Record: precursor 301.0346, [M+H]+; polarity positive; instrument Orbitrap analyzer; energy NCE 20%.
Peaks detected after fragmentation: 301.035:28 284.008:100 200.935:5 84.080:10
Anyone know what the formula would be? C12H14BrFN2O. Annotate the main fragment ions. 284.008 C12H12BrFNO+, 200.935 C7H3BrFO+, 84.080 C5H10N+. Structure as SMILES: NCC1CCCN1C(=O)c1ccc(Br)cc1F.
